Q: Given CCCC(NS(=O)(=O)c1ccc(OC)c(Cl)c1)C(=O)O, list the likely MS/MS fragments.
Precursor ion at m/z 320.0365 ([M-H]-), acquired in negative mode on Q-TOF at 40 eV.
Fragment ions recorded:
111.001=86; 140.999=45; 141.011=14; 141.983=6; 189.951=2; 204.967=100; 219.984=73
